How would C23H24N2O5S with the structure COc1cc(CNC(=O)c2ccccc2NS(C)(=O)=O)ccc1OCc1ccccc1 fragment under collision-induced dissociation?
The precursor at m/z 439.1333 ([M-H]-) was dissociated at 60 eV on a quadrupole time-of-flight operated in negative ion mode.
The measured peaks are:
S above 30% of base peak	134.0251, 135.0327, 253.0625, 254.0706
M 5-30%	106.0298, 133.0171, 148.0407 [C8H6NO2-], 150.0562 [C8H8NO2-], 210.0557, 225.0681, 226.0752, 252.0549, 269.0934 [C15H13N2O3-]
W below 5%	107.0376, 145.0415 [C8H5N2O-], 161.0348, 211.0639
